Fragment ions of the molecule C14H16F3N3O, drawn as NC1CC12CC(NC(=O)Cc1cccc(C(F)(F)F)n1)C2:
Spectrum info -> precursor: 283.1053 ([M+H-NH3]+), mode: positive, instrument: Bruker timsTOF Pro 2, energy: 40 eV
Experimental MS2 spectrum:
77.0393 21
79.0553 9
81.0568 14
96.0816 100
110.0413 9
122.0615 8
160.0374 71
239.0819 10
CCS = 156.6
